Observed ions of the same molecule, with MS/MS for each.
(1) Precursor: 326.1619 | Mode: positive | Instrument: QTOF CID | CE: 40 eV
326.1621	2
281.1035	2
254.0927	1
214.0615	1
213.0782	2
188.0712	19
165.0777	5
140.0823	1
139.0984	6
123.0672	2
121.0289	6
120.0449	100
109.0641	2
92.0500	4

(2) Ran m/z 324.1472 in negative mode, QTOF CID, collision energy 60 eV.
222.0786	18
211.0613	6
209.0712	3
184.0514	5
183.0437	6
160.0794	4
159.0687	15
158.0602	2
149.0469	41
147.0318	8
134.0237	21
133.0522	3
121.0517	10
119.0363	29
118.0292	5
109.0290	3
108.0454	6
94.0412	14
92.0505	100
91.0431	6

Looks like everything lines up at 325.1546 from 326.1619 as [M+H]+; 325.1545 from 324.1472 as [M-H]- neutral.
1. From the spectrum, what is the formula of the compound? C17H19N5O2
2. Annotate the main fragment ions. from the [M+H]+ precursor, 188.0712 C11H10NO2+, 165.0777 C7H9N4O+, 139.0984 C6H11N4+, 120.0449 C7H6NO+, 92.0500 C6H6N+
3. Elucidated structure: CN(C)c1ncncc1NC(=O)c1ccc(NC(=O)C2CC2)cc1
